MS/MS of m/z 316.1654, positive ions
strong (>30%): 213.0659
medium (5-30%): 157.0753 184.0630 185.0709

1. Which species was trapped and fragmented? [M+H]+
2. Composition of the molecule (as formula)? C17H21N3O3
3. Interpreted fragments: 213.0659 C12H9N2O2+; 185.0709 C11H9N2O+; 184.0630 C11H8N2O+; 157.0753 C10H9N2+
4. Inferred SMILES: CCOc1ccc(Nc2ncccc2C(=O)NCC(C)O)cc1
5. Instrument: Orbitrap ID-X
6. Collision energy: NCE 60%
